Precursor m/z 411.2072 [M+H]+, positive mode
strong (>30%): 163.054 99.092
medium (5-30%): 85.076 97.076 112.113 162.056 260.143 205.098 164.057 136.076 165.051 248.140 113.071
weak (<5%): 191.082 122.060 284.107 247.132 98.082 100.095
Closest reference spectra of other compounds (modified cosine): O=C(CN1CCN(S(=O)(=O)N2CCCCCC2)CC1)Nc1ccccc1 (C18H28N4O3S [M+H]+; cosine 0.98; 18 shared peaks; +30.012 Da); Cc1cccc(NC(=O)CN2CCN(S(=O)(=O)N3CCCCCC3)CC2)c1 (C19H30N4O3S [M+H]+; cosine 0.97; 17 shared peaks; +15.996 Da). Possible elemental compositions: C19H30N4O4S (+2.8 ppm), C14H30F4N4O3S (+6.0 ppm), C17H29F3N4O2S (+8.8 ppm); 98 CHNOPSFCl formulas within 10 ppm. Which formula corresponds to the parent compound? C19H30N4O4S. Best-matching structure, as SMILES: COc1ccc(NC(=O)CN2CCN(S(=O)(=O)N3CCCCCC3)CC2)cc1. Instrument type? Bruker timsTOF Pro 2. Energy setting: 40 eV. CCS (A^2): 205.7.
